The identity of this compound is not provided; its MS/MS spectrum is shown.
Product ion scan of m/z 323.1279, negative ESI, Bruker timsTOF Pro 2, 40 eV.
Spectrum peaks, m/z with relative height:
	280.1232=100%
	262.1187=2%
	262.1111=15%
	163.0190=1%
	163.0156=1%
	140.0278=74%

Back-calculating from [M-H]-, 323.1279 + 1.0073 yields a neutral mass of 324.1352 Da.
Accurate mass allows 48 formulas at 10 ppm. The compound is C15H21ClN4O2 (-0.4 ppm, 7 rings plus double bonds).
Fragment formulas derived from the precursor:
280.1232 C14H19ClN3O-, loss of isocyanic acid (CHNO)
262.1111 C14H17ClN3-, loss of CH3NO2
140.0278 C7H7ClN-, loss of C8H13N3O2
Confirmed: Cc1cc(Cl)ccc1NC(=O)CN1CCCN(C(N)=O)CC1 (C15H21ClN4O2).
